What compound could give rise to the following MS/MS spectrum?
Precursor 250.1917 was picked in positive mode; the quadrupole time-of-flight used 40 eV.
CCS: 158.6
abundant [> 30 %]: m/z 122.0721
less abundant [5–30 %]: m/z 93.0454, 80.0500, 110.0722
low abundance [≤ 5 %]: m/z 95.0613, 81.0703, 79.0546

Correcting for [M+H]+, the parent compound comes out at 250.1917 - 1.0073 = 249.1844 Da.
Within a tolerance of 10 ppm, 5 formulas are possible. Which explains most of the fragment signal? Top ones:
C14H23N3O +1.2 ppm, 100%
C11H24FN3O2 -3.3 ppm, 92%
C12H28NO2P -5.4 ppm, 92%
C13H28ClNO -6.1 ppm, 85%
Top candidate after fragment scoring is C14H23N3O at +1.2 ppm with RDBE 5.
Which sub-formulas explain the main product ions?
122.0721 C6H8N3+, loss of C8H16O
110.0722 C5H8N3+, loss of C9H16O
95.0613 C5H7N2+, loss of C9H17NO
93.0454 C5H5N2+, loss of C9H19NO
81.0703 C6H9+, loss of C8H15N3O
80.0500 C5H6N+, loss of C9H18N2O
Fragment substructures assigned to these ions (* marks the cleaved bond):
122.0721 *CNc1nccc(C)n1
110.0722 *Nc1nccc(C)n1
95.0613 *c1nccc(C)n1
93.0454 *c1nccc(C)n1
Candidate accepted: Cc1ccnc(NCC2CCOC2C(C)(C)C)n1, C14H23N3O.
